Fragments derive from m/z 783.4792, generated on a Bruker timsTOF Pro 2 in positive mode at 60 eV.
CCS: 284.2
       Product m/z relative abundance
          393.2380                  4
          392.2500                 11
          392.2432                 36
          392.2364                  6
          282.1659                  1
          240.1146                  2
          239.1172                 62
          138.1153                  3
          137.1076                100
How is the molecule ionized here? [2M+H]+
Molecular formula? C23H29N5O
Assigned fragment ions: 392.2432 C23H30N5O+; 239.1172 C15H15N2O+; 138.1153 C8H14N2+; 137.1076 C8H13N2+
Compound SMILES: Cc1nn(C)c(C)c1CCNC(=O)c1nn(-c2ccccc2)c2c1CCCCC2
